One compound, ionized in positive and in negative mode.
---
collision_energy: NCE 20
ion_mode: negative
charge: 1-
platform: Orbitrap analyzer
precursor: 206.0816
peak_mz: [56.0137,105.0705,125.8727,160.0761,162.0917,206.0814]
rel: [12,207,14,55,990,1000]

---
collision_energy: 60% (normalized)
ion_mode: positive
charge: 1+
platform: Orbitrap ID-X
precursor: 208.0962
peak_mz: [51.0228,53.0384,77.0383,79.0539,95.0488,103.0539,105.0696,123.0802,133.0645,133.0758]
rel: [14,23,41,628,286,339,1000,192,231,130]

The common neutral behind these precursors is 207.0889 from 206.0816 as [M-H]-; 207.0889 from 208.0962 as [M+H]+.
{"formula": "C11H13NO3", "fragments": "from the [M+H]+ precursor, 133.0645 C9H9O+; 105.0696 C8H9+; 103.0539 C8H7+; 77.0383 C6H5+", "smiles": "Cc1ccc(C(=O)NCC(=O)O)cc1C", "name": "3,4-Dimethylhippuric acid"}
